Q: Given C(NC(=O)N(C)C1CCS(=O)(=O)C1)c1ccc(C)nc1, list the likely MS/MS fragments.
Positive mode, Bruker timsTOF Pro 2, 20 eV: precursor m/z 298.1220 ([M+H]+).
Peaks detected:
106.066 6
149.072 91
150.066 16
298.123 100
